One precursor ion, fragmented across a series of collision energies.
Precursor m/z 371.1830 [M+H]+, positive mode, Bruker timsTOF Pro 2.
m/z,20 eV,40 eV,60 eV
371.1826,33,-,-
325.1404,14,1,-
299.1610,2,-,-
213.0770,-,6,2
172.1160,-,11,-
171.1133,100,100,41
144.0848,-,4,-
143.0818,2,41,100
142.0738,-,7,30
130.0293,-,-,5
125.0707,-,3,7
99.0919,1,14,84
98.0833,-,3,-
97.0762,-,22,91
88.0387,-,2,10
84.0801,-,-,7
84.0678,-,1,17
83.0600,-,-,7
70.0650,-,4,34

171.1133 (C8H15N2O2+) dominates at low energy and 143.0818 (C6H11N2O2+) at high energy.
- Write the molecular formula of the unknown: C18H22N6O3
- Suggested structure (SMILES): CCOC(=O)N1CCN(Cc2nnc3n(C)c(=O)c4ccccc4n23)CC1
